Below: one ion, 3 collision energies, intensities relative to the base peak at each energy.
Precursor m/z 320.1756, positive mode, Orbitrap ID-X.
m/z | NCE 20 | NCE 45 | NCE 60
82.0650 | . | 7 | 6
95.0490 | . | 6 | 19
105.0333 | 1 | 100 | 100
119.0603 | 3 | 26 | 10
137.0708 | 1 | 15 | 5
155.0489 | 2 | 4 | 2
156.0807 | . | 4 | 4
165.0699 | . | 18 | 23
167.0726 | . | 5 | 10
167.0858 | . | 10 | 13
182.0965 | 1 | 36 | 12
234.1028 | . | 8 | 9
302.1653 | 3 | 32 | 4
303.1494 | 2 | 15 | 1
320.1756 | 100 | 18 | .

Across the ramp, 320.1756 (C20H22N3O+) is the base peak at the low end and 105.0333 (C7H5O+) at the high end.
Q: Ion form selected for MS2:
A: [M+H]+
Q: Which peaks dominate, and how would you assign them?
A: 303.1494 C20H19N2O+; 302.1653 C20H20N3+; 182.0965 C13H12N+; 167.0858 C13H11+; 165.0699 C13H9+; 137.0708 C7H9N2O+; 119.0603 C7H7N2+; 105.0333 C7H5O+
Q: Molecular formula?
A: C20H21N3O
Q: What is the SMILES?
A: O=C(NNC1=NC2(CCCC2)Cc2ccccc21)c1ccccc1
